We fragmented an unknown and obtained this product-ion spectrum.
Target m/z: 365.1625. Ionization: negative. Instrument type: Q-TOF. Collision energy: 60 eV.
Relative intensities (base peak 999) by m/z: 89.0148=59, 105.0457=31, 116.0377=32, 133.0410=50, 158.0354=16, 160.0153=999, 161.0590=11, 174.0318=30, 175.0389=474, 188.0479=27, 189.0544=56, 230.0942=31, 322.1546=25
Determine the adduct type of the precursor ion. [M-H]-. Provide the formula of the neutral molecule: C20H22N4O3. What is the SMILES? c1c(C(=O)NCC(C)(C)Cc2ccccc2)nc2nc(O)[nH]c(=O)c2c1C. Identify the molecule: N-(2,2-dimethyl-3-phenylpropyl)-2-hydroxy-5-methyl-4-oxo-3H,4H-pyrido[2,3-d]pyrimidine-7-carboxamide.
